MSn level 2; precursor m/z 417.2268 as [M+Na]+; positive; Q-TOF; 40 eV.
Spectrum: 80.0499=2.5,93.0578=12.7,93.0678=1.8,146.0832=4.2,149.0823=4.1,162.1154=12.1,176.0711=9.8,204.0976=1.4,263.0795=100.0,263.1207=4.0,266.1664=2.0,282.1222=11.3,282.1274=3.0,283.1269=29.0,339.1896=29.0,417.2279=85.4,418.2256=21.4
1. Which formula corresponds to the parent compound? C23H30N4O2
2. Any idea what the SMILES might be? CN1CCCC2(CCN(C(=O)NCc3ccc(Cn4ccccc4=O)cc3)C2)C1
